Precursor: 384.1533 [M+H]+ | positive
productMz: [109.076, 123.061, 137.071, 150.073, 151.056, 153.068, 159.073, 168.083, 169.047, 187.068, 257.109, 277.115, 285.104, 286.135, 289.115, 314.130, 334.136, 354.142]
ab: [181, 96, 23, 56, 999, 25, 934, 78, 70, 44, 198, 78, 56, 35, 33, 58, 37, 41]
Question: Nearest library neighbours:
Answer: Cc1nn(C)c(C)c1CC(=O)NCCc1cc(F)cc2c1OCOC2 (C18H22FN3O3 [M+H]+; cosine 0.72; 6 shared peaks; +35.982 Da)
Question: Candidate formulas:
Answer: C18H20F3N3O3 (+0.9 ppm), C21H19F2N3O2 (+3.9 ppm), C12H23ClFN7O4 (-6.2 ppm); 99 CHNOPSFCl formulas within 10 ppm
Question: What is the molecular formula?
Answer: C18H20F3N3O3
Question: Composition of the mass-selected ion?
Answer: C18H21F3N3O3+
Question: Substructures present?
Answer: amide; benzene ring; pyrazole; aryl fluoride
Question: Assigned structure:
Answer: Cc1nn(C(F)F)c(C)c1CC(=O)NCCc1cc(F)cc2c1OCOC2
Question: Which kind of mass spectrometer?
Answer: Bruker timsTOF Pro 2
Question: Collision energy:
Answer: 40 eV
Question: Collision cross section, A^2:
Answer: 181.4
